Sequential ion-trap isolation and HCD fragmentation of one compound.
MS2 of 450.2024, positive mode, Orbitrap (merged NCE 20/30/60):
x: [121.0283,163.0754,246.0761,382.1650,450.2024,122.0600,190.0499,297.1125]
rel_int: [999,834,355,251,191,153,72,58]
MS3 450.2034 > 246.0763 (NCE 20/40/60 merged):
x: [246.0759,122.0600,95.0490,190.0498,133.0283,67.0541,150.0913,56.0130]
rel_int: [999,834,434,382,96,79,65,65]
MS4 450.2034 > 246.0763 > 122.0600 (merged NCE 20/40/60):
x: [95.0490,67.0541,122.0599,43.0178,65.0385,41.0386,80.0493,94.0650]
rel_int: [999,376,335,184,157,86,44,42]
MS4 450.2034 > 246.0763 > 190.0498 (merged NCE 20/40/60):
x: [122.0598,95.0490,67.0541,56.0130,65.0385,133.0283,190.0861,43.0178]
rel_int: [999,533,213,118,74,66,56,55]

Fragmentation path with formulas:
C25H28N3O5+ -(C12H16N2O)-> C13H12NO4+ -(C6H4O3)-> C7H8NO+
C25H28N3O5+ -(C12H16N2O)-> C13H12NO4+ -(C3H4O)-> C10H8NO3+
- How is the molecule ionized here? [M+H]+
- Top-ranked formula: C25H27N3O5
- What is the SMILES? CCCOc1ccc(C(O)=C2C(=O)C(=O)N(CCCn3ccnc3)C2c2ccc(C)o2)cc1
